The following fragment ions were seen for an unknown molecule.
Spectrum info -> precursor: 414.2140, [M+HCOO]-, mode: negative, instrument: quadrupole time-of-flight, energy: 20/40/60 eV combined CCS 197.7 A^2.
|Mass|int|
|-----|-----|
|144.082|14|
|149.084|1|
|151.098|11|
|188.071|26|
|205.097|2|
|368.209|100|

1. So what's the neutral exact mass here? 369.2165
2. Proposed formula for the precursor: C21H28N5O4-
3. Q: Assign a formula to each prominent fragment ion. 368.209 C20H26N5O2-; 188.071 C11H10NO2-; 144.082 C10H10N-
4. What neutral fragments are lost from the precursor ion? CH2O2 (formic acid from the adduct) to 368.209
5. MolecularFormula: C20H27N5O2
6. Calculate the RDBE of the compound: 10
7. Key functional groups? amide; benzene ring; piperidine
8. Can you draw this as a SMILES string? CCn1cnnc1C1CCN(C(=O)CNC(=O)c2cc(C)cc(C)c2)CC1
